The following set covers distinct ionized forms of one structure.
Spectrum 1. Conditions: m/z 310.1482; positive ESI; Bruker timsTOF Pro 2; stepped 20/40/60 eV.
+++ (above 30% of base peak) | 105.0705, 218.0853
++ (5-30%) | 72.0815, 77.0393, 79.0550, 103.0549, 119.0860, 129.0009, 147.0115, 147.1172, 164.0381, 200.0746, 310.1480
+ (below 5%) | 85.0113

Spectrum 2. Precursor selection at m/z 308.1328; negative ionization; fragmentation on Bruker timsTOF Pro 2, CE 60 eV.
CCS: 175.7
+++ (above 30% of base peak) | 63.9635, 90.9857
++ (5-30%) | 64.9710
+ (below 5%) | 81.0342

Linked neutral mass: 309.1409 from 310.1482 as [M+H]+, 309.1401 from 308.1328 as [M-H]-
Elemental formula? C16H23NO3S
Which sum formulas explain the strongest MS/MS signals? from the [M+H]+ precursor, 218.0853 C9H16NO3S+; 147.1172 C11H15+; 147.0115 C5H7O3S+; 129.0009 C5H5O2S+; 72.0815 C4H10N+
What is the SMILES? C(C)(C)(CNC(=O)C1CCS(=O)(=O)C1)c1ccccc1C
Name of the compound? N-[2-methyl-2-(2-methylphenyl)propyl]-1,1-dioxo-1lambda6-thiolane-3-carboxamide
